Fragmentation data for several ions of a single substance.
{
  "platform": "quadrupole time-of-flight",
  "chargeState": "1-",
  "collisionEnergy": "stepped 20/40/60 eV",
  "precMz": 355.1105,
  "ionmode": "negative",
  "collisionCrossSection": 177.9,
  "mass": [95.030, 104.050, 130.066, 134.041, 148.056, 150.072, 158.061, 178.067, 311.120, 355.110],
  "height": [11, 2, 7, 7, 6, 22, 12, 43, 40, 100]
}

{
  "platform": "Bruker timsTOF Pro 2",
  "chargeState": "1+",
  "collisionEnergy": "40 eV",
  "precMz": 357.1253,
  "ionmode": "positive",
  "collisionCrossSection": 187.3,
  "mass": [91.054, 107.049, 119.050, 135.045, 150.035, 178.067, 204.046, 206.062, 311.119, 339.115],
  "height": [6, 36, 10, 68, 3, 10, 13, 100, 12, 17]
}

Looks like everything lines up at 356.1178 from 355.1105 as [M-H]-, 356.1180 from 357.1253 as [M+H]+ neutral.
Formula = C19H17FN2O4
Fragments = from the [M-H]- precursor, 311.120 C18H16FN2O2-; 178.067 C10H9FNO-; 158.061 C10H8NO-; 150.072 C9H9FN-; 95.030 C6H4F-
Smiles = O=C(O)c1ccc(CNC(=O)c2cc(N3CCCC3=O)ccc2F)cc1
